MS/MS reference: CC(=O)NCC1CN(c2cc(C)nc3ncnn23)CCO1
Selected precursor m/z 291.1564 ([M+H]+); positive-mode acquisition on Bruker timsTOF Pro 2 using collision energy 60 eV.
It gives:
strong (>30%): 109.052
medium (5-30%): 108.056 122.059 [C7H8NO+] 135.067 [C6H7N4+] 148.075 149.077 162.078 [C7H8N5+] 176.094 [C8H10N5+]
